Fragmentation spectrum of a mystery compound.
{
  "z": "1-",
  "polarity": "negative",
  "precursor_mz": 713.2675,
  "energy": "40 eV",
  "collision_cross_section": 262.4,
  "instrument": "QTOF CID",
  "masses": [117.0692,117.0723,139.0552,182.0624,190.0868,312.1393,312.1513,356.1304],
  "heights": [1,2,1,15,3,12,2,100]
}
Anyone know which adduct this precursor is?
[2M-H]-
What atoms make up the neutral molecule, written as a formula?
C20H20FNO4
Compound:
(3S,4R)-1-[2-(4-fluorophenyl)-2-methoxyacetyl]-4-phenylpyrrolidine-3-carboxylic acid
Report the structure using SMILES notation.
COC(C(=O)N1CC(C(=O)O)C(c2ccccc2)C1)c1ccc(F)cc1
